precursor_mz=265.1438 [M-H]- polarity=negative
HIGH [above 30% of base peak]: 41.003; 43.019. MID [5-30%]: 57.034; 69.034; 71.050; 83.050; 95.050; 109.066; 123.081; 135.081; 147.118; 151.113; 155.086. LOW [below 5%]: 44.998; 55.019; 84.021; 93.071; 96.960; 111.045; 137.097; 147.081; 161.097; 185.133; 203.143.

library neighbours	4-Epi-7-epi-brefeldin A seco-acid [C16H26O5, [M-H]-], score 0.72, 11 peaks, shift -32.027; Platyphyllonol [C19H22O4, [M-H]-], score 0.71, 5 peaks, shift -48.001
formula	C15H22O4
precursor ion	C15H21O4-
fragments	155.086 C12H11-, 147.118 C11H15-, 95.050 C6H7O-, 83.050 C5H7O-, 71.050 C4H7O-, 69.034 C4H5O-, 43.019 C2H3O-, 41.003 C2HO-
smiles	C=C(C(=O)O)C1CC2(C)C(O)CCC23OC1CC3C
name	2-((1S,3aR,4S,6S,7R,8aR)-1-Hydroxy-4,8a-dimethyloctahydro-1H-3a,6-epoxyazulen-7-yl)prop-2-enoic acid
instrument	Orbitrap ID-X
collision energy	60% (normalized)
